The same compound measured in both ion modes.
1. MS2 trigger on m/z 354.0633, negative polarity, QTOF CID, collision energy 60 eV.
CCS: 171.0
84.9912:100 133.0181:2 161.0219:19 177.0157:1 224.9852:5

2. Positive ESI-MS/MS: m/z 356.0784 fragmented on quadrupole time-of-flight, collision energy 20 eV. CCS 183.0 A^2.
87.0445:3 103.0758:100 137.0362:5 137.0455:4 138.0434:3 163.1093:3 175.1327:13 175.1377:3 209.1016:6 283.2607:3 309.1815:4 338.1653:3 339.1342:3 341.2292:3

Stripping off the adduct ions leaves 355.0706 from 354.0633 as [M-H]-, 355.0711 from 356.0784 as [M+H]+.
Which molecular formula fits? C13H16F3NO5S. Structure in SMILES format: COC(=O)C(NS(=O)(=O)c1ccc(OC(F)(F)F)cc1)C(C)C.
